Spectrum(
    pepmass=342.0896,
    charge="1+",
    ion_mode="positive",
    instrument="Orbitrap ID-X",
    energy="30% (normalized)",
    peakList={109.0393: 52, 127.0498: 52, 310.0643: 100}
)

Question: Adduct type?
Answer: [M+H]+
Question: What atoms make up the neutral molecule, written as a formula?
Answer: C17H15N3O3S
Question: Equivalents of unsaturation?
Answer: 12
Question: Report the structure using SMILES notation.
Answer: COC(=O)c1sc(-c2ccccc2)cc1NC(=O)c1ccn(C)n1
